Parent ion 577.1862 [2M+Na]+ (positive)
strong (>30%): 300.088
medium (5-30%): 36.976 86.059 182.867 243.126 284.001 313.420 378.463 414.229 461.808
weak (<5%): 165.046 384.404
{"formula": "C14H16ClN3O", "fragments": "300.088 C14H16ClN3NaO+; 86.059 C4H8NO+", "smiles": "CCCC(=O)NCc1c(Cl)cccc1-n1ccnc1", "instrument": "Bruker timsTOF Pro 2", "collision_energy": "60 eV", "ccs": "234.8"}
